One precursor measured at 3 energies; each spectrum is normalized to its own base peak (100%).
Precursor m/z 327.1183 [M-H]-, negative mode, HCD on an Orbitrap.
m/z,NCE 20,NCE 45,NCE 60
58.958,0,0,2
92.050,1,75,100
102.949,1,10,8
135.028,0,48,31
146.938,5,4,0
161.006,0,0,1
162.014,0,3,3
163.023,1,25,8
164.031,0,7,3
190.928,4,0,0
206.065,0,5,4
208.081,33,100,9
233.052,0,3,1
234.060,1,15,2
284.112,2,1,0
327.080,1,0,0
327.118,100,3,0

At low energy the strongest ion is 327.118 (C18H19N2O2S-), but at high energy 92.050 (C6H6N-) outgrows it.
Question: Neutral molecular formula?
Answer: C18H20N2O2S
Question: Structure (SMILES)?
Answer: CN(C)C(=O)c1cc2c(s1)CCC(C(=O)Nc1ccccc1)C2
Question: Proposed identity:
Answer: N2,N2-DIMETHYL-N5-PHENYL-4,5,6,7-TETRAHYDRO-1-BENZOTHIOPHENE-2,5-DICARBOXAMIDE
